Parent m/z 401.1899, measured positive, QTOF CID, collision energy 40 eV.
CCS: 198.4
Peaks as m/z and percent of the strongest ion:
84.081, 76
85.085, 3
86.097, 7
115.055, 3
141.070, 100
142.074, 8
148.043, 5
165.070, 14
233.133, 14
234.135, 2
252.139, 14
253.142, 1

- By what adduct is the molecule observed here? [M+H]+
- Annotated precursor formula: C22H29N2O3S+
- The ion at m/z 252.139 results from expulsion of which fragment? C5H11NO2S
- Formula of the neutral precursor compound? C22H28N2O3S
- What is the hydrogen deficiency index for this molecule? 10
- Which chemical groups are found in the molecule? amide, sulfonamide, benzene ring, piperidine
- Structure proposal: O=C(Cc1ccc2ccccc2c1)N1CCCC(S(=O)(=O)NC2CCCC2)C1
